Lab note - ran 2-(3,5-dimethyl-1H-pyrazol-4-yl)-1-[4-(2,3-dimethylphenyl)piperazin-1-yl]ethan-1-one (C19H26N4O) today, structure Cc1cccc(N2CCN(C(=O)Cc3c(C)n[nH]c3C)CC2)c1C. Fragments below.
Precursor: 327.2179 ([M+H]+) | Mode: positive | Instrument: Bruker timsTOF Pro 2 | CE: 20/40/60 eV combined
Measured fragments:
strong (>30%): 109.076 [C6H9N2+] 191.155 [C12H19N2+] 327.219 [C19H27N4O+]
medium (5-30%): 133.089 [C9H11N+] 148.113 [C10H14N+] 284.177 [C17H22N3O+]
weak (<5%): 189.139 [C12H17N2+] 206.129 [C11H16N3O+]
CCS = 195.7
